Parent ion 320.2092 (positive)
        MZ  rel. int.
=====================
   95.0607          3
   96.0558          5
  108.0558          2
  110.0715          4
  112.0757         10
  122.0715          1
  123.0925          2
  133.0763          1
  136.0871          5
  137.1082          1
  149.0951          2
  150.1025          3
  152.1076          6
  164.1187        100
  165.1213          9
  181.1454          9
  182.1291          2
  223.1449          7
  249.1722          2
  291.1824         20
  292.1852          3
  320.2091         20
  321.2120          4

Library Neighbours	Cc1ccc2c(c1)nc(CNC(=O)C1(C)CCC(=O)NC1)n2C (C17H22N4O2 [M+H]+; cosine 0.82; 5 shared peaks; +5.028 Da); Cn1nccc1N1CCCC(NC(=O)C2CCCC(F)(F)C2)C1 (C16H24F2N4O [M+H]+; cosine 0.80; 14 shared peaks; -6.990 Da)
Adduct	[M+H]+
Formula	C16H25N5O2
Groups	amide; lactam; piperidine; pyrazole
Smiles	Cn1nccc1N1CCCC(NC(=O)C2(C)CCC(=O)NC2)C1
Name	3-methyl-N-[1-(1-methyl-1H-pyrazol-5-yl)piperidin-3-yl]-6-oxopiperidine-3-carboxamide
Instrument	Bruker timsTOF Pro 2
Collision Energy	40 eV
Ccs	165.7
